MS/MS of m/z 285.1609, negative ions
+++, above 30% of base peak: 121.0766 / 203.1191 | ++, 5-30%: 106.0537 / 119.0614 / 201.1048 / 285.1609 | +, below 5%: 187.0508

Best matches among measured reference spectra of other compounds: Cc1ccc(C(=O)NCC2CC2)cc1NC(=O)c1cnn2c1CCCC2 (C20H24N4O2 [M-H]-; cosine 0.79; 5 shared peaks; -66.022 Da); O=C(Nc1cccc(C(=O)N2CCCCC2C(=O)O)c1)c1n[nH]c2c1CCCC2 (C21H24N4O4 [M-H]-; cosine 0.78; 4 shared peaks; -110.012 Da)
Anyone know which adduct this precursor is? [M-H]-
Provide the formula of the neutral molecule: C17H22N2O2
Which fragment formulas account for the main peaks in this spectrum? 203.1191 C12H15N2O-; 201.1048 C12H13N2O-; 121.0766 C7H9N2-; 119.0614 C7H7N2-
What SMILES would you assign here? CC1CC1C(=O)Nc1cccc(N(C)C(=O)C2CC2C)c1
Instrument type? Bruker timsTOF Pro 2
CE: 40 eV
CCS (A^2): 189.1
